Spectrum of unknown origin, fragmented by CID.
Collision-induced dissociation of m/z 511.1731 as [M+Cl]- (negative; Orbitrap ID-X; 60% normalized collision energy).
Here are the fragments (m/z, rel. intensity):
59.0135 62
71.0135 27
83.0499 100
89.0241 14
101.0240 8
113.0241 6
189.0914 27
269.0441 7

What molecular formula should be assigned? C25H32O9
What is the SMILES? O=C(CCc1ccc(O)cc1)CC(CCc1ccc(O)cc1)OC1OC(CO)C(O)C(O)C1O
Compound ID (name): 1,7-bis(4-hydroxyphenyl)-5-[(2R,3R,4S,5S,6R)-3,4,5-trihydroxy-6-(hydroxymethyl)oxan-2-yl]oxyheptan-3-one
Taxonomic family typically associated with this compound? Betulaceae
